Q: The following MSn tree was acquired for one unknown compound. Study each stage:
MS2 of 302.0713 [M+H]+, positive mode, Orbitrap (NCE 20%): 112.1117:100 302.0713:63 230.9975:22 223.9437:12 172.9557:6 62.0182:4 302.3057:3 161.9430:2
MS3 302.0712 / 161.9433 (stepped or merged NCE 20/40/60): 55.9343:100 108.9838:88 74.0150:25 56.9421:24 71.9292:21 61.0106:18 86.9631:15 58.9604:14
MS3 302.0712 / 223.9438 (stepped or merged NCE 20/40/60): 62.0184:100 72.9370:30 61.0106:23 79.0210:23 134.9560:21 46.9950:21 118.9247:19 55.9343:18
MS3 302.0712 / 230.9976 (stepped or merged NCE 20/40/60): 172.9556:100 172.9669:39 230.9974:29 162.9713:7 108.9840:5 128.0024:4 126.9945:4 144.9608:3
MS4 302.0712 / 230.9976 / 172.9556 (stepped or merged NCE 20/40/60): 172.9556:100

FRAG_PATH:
C14H18Cl2NO2+, minus C4H16N gives C10H2Cl2O2+
C14H18Cl2NO2+, minus C4H9N gives C10H9Cl2O2+, minus C3H6O gives C7H3Cl2O+
Best-fit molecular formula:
C14H17Cl2NO2
What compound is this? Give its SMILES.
C1CCN(CC(C)OC(=O)c2ccc(Cl)cc2Cl)C1
So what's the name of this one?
1-(pyrrolidin-1-yl)propan-2-yl 2,4-dichlorobenzoate
